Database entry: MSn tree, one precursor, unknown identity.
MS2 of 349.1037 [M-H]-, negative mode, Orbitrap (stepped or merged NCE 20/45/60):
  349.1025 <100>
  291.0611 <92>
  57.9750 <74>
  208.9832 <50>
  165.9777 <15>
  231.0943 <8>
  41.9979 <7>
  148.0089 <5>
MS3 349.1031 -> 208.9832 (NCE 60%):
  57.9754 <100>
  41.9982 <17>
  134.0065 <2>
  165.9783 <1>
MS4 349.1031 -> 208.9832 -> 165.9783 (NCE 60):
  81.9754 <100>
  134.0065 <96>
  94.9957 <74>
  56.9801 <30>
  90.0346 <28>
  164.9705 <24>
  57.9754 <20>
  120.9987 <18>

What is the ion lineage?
C17H21N2O2S2- -(C9H16O)-> C8H5N2OS2- -(CHNO)-> C7H4NS2-
formula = C17H22N2O2S2
smiles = CC1(C)Cc2c(sc3[nH]c(=S)n(C4CCCCC4)c(=O)c23)CO1
